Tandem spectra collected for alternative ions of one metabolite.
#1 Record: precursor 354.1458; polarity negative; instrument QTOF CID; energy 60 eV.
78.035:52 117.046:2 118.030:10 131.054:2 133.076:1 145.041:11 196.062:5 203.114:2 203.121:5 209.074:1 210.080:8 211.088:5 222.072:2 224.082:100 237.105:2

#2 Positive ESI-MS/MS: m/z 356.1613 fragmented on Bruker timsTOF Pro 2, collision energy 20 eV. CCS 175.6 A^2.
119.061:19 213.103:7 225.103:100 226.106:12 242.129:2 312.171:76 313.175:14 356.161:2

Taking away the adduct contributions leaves 355.1531 from 354.1458 as [M-H]-; 355.1540 from 356.1613 as [M+H]+.
{"formula": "C19H21N3O4", "fragments": "from the [M-H]- precursor, 224.082 C13H10N3O-; 211.088 C13H11N2O-; 203.121 C12H15N2O-; 118.030 C7H4NO-; 78.035 C5H4N-", "smiles": "C(=O)(O)C(C)(C)C(=O)NCc1ccc(N(C)C(=O)c2ccncc2)cc1", "name": "2,2-dimethyl-2-({[4-(N-methylpyridine-4-amido)phenyl]methyl}carbamoyl)acetic acid"}
